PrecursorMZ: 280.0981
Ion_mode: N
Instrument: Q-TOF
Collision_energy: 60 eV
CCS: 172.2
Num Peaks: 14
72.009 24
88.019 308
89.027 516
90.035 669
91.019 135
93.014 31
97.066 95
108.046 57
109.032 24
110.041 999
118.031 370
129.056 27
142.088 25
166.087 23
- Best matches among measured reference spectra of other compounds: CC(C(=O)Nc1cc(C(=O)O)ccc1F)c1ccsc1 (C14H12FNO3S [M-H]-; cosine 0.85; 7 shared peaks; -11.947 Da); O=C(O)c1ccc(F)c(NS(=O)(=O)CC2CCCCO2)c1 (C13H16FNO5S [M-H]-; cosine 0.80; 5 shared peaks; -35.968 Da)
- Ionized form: [M-H]-
- Possible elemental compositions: C12H18F3NOS (-2.6 ppm), C14H16FNO4 (-3.4 ppm), C7H16FN7O2S (-5.9 ppm); 28 CHNOPSFCl formulas within 10 ppm
- Based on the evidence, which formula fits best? C14H16FNO4
- Major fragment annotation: 110.041 C6H5FN-, 90.035 C6H4N-, 89.027 C6H3N-
- Annotation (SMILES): CC1CC(C)C(C(=O)Nc2cc(C(=O)O)ccc2F)O1
- Name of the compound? 3-(3,5-dimethyloxolane-2-amido)-4-fluorobenzoic acid
